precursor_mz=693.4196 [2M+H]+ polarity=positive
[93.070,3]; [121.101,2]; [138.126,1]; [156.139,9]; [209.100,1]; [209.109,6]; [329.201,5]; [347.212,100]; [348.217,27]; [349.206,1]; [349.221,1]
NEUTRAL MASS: 346.2057
FORMULA: C20H27FN2O2
PRECURSOR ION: C40H55F2N4O4+
FRAGMENTS: 347.212 C20H28FN2O2+, 156.139 C9H18NO+
NAME: 3-{7,7-dimethyl-6-oxaspiro[3.4]octan-2-yl}-1-[(1r,3r)-3-(3-fluorophenyl)cyclobutyl]urea
SMILES: O1CC2(CC(NC(=O)NC3CC(c4cccc(F)c4)C3)C2)CC1(C)C
INSTRUMENT: Bruker timsTOF Pro 2
COLLISION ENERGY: 40 eV
CCS: 285.7
